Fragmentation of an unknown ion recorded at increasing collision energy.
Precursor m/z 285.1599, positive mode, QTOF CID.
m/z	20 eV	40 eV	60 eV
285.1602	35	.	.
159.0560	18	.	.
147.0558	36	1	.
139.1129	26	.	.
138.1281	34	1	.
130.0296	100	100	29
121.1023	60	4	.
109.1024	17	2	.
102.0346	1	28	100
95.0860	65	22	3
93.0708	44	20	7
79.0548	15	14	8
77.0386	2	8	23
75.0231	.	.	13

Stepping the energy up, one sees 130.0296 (C8H4NO+) lose its lead to 102.0346 (C7H4N+).
Adduct: [M+H]+
Formula: C17H20N2O2
Smiles: N#Cc1cccc(C(=O)NCC2CCOC3(CCC3)C2)c1
